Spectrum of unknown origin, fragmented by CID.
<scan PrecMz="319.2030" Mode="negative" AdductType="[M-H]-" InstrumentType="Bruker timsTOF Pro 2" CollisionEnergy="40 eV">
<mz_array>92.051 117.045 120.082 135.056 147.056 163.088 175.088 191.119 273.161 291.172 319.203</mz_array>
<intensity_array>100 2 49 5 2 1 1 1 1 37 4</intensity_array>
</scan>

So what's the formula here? C18H28N2O3. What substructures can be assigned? amide, alcohol. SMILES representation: C1CC(O)(C(C)(C)CNC(=O)c2cc[nH]c2C2CCC2)CCO1.
